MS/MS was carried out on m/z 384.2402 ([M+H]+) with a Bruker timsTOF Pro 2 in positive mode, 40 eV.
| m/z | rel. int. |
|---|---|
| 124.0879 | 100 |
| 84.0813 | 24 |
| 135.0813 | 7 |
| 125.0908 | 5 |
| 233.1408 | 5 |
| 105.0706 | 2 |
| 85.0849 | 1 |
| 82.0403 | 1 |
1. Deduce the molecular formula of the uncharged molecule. C21H29N5O2
2. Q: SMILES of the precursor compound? COc1cc(C)ccc1CNC(=O)N1CCCCC1c1nnc2n1CCCC2
